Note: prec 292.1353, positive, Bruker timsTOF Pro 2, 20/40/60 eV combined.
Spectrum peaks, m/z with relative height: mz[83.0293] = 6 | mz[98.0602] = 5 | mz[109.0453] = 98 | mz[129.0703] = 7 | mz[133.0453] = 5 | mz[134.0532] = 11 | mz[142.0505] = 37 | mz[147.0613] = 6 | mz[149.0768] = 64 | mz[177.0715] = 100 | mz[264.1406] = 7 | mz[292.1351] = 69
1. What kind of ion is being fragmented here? [M+H]+
2. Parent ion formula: C16H19FNO3+
3. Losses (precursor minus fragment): CO (carbon monoxide) to 264.1406
4. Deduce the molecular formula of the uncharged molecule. C16H18FNO3
5. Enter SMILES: O=C(O)C1CCN(C(=O)C2(Cc3ccccc3F)CC2)C1
